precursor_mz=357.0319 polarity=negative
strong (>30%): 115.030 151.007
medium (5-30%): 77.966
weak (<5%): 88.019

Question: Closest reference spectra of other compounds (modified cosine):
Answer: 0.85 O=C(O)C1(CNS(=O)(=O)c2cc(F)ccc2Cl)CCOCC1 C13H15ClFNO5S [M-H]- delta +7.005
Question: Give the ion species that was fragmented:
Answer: [M-H]-
Question: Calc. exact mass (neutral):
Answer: 358.0390
Question: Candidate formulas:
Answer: C14H15ClN2O5S (+0.4 ppm), C15H11ClN6OS (-3.3 ppm), C12H6N8O6 (-5.2 ppm), C10H16ClF5N2S2 (+7.9 ppm); 162 CHNOPSFCl formulas within 10 ppm
Question: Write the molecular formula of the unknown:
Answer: C14H15ClN2O5S
Question: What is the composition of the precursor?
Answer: C14H14ClN2O5S-
Question: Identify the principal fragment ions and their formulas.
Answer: 77.966 NO2S-
Question: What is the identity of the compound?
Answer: 4-[(2-chloro-4-cyanobenzenesulfonamido)methyl]oxane-4-carboxylic acid
Question: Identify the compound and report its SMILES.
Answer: N#Cc1ccc(S(=O)(=O)NCC2(C(=O)O)CCOCC2)c(Cl)c1
Question: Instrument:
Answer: Bruker timsTOF Pro 2
Question: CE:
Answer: 60 eV
Question: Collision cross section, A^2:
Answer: 174.9
